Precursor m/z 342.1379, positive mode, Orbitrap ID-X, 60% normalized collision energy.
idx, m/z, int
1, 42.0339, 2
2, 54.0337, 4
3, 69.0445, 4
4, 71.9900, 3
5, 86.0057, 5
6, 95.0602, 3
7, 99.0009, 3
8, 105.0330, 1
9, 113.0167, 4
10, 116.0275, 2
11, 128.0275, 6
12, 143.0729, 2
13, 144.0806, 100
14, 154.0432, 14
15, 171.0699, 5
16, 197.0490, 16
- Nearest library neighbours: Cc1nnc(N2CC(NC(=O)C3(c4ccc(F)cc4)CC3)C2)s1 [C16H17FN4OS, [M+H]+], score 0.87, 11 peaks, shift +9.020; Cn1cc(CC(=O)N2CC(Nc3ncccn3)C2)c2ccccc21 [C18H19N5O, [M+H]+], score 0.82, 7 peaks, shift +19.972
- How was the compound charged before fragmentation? [M+H]+
- Composition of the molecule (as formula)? C17H19N5OS
- Peak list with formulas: 197.0490 C7H9N4OS+; 171.0699 C6H11N4S+; 154.0432 C6H8N3S+; 144.0806 C10H10N+; 128.0275 C4H6N3S+; 113.0167 C4H5N2S+; 69.0445 C3H5N2+; 54.0337 C3H4N+
- Which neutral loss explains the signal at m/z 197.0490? C10H11N
- Translate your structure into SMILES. Cc1nnc(N2CC(NC(=O)Cc3cn(C)c4ccccc34)C2)s1
